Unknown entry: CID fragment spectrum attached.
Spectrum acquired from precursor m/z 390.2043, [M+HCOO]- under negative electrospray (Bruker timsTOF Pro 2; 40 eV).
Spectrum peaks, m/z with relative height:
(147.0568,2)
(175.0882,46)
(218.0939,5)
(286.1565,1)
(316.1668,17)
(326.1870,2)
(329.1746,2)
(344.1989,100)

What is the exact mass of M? 345.2052. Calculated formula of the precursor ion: C20H28N3O5-. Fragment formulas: 344.1989 C19H26N3O3-, 316.1668 C17H22N3O3-, 175.0882 C10H11N2O-. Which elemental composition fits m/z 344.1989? C19H26N3O3-. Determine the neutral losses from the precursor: CH2O2 (formic acid from the adduct) to 344.1989; C3H6O2 (C3H6O2 (methyl acetate or propionic acid)) to 316.1668. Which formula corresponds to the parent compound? C19H27N3O3. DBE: 8. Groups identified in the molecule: amide, lactam, aniline nitrogen, benzene ring. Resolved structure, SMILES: CC(C)C1OCCC1CNC(=O)c1ccc2c(c1)NC(=O)CCN2C.
